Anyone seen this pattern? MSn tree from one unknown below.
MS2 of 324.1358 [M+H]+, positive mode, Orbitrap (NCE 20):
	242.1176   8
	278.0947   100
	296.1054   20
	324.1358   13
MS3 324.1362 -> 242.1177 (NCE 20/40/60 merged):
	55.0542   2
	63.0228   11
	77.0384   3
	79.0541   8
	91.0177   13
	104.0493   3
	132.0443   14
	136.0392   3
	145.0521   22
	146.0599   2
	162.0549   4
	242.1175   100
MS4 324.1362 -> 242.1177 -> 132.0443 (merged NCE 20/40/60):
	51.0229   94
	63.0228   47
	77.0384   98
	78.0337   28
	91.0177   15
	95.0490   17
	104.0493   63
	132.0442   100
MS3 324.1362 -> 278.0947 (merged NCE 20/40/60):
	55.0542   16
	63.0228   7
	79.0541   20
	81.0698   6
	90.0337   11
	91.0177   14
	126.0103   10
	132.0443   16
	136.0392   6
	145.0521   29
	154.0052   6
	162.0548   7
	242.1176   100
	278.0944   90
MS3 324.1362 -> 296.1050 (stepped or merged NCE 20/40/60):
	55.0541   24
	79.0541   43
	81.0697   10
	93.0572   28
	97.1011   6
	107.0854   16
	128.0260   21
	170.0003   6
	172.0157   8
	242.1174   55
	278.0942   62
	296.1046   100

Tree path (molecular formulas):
C17H23ClNO3+ -(C2H7ClO)-> C15H16NO2+ -(C7H10O)-> C8H6NO+
C17H23ClNO3+ -(C2H6O)-> C15H17ClNO2+
C17H23ClNO3+ -(C2H4)-> C15H19ClNO3+
formula	C17H22ClNO3
smiles	CCOC(=O)c1ccc(Cl)c(NC(=O)CCC2CCCC2)c1
